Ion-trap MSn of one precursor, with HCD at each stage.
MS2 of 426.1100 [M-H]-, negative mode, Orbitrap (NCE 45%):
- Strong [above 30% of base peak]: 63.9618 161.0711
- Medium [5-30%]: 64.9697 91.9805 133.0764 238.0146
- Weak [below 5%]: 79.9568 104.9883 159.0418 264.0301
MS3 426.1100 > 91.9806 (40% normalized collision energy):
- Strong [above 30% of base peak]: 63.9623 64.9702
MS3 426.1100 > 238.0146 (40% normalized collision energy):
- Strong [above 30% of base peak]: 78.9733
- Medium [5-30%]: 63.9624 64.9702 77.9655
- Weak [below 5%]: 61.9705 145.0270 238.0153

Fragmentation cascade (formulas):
C19H19F3N3O3S- -(C18H17F3N2O)-> CH2NO2S-
1. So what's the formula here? C19H20F3N3O3S
2. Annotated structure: C(Cn1nc(C)c(-c2ccco2)c1C)NS(=O)(=O)Cc1ccc(C(F)(F)F)cc1
